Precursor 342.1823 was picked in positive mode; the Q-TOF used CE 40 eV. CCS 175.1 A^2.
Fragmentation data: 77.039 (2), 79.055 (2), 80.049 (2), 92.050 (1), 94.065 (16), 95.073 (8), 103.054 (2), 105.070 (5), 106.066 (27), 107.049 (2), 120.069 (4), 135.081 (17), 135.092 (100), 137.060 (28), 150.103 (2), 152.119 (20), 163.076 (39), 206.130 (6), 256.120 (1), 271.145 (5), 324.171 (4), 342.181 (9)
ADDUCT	[M+H]+
NEUTRAL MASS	341.1739
FORMULA	C19H23N3O3
SMILES	COc1ccc2c(c1)OCC(C(=O)NCc1cccc(N(C)C)n1)C2
